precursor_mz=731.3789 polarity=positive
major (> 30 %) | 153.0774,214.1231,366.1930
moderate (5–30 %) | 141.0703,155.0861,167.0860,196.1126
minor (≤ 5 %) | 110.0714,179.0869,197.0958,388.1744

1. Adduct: [2M+H]+
2. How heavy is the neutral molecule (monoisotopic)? 365.1852
3. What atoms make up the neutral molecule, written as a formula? C20H23N5O2
4. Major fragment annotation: 366.1930 C20H24N5O2+; 214.1231 C14H16NO+; 153.0774 C6H9N4O+
5. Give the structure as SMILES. CCn1cnnc1CNC(=O)N1CC(OCc2cccc3ccccc23)C1
6. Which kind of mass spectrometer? Bruker timsTOF Pro 2
7. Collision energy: 20/40/60 eV combined
8. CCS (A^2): 255.4
